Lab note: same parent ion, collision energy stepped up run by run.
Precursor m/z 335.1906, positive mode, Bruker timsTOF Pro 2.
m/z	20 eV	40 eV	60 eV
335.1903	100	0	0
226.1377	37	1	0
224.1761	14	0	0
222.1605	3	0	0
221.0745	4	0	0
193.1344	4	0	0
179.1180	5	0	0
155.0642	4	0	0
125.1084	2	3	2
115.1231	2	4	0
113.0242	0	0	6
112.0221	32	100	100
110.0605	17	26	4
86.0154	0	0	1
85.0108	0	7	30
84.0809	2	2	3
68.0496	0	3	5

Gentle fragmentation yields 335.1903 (C17H27N4OS+) as the main ion, while stronger fragmentation makes 112.0221 (C5H6NS+) the main ion.
State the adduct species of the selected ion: [M+H]+. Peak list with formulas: 226.1377 C11H20N3S+, 224.1761 C12H22N3O+, 112.0221 C5H6NS+, 110.0605 C6H8NO+. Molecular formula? C17H26N4OS. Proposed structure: Cc1ncsc1CN(C)CC1CCN(Cc2c(C)noc2C)C1.
